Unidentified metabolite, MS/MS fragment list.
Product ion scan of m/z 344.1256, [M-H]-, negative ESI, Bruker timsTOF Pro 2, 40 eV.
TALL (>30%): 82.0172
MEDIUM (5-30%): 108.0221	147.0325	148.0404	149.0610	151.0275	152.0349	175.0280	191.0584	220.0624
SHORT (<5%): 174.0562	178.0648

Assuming [M-H]-, what neutral mass results? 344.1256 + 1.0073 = 345.1329 Da.
A 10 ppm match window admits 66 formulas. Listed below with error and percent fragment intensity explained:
C10H19N9O3S -0.8 ppm, 100%
C17H19N3O5 +1.2 ppm, 100%
C14H20FN3O6 -2.1 ppm, 100%
C15H24NO6P -3.6 ppm, 100%
C11H20N7O4P +4.2 ppm, 100%
Candidate C17H19N3O5 preferred (+1.2 ppm, RDBE 10); candidates such as C10H19N9O3S achieve the same coverage only with more heteroatom kinds.
Fragment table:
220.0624 C11H10NO4-, loss of C6H8N2O
191.0584 C10H9NO3-, loss of C7H9N2O2
174.0562 C10H8NO2-, loss of C7H10N2O3
152.0349 C7H6NO3-, loss of C10H12N2O2
151.0275 C7H5NO3-, loss of C10H13N2O2
149.0610 C9H9O2-, loss of C8H9N3O3
148.0404 C8H6NO2-, loss of C9H12N2O3
147.0325 C8H5NO2-, loss of C9H13N2O3
82.0172 C3H2N2O-, loss of C14H16NO4
Portions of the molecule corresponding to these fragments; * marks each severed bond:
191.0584 *NC(=O)c1cccc2c1OCCCO2
149.0610 *c1cccc2c1OCCCO2
82.0172 *Oc1cn[nH]c1
Result: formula C17H19N3O5, SMILES c1cc2c(c(C(=O)NC3COCC3Oc3cn[nH]c3)c1)OCCCO2
